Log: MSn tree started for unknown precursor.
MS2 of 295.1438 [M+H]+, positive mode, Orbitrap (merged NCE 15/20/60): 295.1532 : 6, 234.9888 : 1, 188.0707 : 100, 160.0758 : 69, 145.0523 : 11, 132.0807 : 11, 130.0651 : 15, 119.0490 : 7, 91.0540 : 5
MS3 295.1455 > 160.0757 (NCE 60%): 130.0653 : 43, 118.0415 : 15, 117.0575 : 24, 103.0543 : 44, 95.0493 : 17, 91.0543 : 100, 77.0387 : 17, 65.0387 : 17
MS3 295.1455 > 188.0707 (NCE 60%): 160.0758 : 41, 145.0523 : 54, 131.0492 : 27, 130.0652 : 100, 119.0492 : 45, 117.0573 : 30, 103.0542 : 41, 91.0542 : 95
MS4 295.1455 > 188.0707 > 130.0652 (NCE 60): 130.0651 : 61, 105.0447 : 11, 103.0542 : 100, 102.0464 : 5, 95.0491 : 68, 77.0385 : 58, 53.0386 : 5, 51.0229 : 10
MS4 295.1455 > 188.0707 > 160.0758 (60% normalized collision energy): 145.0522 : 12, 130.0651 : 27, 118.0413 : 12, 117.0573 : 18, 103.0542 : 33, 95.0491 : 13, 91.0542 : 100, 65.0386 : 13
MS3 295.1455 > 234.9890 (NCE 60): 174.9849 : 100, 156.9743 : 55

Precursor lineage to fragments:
C18H19N2O2+ -(C8H9NO)-> C10H10NO+
C18H19N2O2+ -(C7H9N)-> C11H10NO2+ -(C2H2O2)-> C9H8N+
C18H19N2O2+ -(C7H9N)-> C11H10NO2+ -(CO)-> C10H10NO+
formula: C18H18N2O2
smiles: O=C(CN1CCc2ccccc2C1=O)NCc1ccccc1
